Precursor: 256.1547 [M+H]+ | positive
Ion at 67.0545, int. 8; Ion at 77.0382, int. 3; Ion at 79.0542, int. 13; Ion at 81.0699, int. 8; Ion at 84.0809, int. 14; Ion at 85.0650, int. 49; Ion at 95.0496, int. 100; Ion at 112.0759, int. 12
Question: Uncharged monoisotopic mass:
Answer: 255.1471
Question: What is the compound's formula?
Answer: C13H21NO4
Question: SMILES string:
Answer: C1(CC(=O)NC2CCCC2C(=O)O)CCCCO1
Question: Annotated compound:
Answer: rac-(1R,2S)-2-[2-(oxan-2-yl)acetamido]cyclopentane-1-carboxylic acid
Question: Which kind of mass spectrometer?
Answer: Bruker timsTOF Pro 2
Question: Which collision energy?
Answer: 60 eV
Question: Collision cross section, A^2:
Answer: 158.0
